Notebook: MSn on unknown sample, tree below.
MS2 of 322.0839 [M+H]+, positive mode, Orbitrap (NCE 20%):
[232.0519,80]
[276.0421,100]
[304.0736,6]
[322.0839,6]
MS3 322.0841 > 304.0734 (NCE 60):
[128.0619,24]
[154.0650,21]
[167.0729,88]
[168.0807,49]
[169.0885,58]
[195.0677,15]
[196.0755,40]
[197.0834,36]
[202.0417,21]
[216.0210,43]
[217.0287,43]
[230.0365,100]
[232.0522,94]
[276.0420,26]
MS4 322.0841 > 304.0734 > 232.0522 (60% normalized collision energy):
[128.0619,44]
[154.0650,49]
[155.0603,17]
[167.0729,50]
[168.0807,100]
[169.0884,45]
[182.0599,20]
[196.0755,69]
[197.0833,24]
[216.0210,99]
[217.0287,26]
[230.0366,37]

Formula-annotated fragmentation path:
C16H17ClNO4+ -(H2O)-> C16H15ClNO3+ -(C3H4O2)-> C13H11ClNO+
What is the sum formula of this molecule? C16H16ClNO4
Best-matching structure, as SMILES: Cc1c(C(=O)OCC)cc(-c2cc(Cl)ccc2C(=O)O)n1C
